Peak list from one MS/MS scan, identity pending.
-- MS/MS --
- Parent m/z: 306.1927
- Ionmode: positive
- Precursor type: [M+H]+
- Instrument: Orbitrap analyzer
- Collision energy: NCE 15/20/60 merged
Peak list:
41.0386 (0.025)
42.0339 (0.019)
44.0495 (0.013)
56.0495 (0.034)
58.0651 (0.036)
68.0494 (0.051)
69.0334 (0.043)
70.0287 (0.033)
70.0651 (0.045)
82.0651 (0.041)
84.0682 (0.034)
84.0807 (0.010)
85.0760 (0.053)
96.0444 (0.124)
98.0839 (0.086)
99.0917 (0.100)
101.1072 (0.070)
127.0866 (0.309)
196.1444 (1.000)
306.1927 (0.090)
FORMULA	C15H23N5O2
SMILES	Cc1ccc(OC2CCN(C(=O)N3CCN(C)CC3)C2)nn1
